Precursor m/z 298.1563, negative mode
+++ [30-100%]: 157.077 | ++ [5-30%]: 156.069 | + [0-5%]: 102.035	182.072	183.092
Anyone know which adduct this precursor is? [M-H]-. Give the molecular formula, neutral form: C17H21N3O2. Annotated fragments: 182.072 C11H8N3-; 157.077 C10H9N2-; 156.069 C10H8N2-. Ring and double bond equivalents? 9. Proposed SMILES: Cc1[nH]c(-c2ccccc2)nc1C(=O)N1CCOCCC1C. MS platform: Bruker timsTOF Pro 2. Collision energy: 60 eV. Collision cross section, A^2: 175.1.
